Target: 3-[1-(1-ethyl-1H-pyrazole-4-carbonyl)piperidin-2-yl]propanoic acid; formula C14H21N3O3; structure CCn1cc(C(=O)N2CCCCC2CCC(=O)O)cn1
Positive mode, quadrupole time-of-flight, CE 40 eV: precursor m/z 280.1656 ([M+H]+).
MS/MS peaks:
95.025 74
123.056 100
140.108 4
